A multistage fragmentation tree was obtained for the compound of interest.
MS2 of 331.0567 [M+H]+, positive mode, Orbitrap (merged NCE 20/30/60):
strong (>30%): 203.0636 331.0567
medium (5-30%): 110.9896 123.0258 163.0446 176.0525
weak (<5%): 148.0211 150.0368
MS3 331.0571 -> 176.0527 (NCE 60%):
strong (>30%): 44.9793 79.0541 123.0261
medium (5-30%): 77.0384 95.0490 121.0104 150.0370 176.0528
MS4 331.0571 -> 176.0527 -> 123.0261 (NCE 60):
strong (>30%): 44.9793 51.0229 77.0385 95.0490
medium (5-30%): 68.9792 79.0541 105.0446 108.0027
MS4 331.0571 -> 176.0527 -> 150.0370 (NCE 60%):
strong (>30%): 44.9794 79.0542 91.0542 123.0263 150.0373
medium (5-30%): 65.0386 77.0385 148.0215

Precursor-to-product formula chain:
C16H15N2O2S2+ -(C6H5NO2S)-> C10H10NS+ -(C3H3N)-> C7H7S+
C16H15N2O2S2+ -(C6H5NO2S)-> C10H10NS+ -(C2H2)-> C8H8NS+
Q: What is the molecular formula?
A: C16H14N2O2S2
Q: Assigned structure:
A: Cc1cccc2sc(N3CC(OC(=O)c4ccsc4)C3)nc12
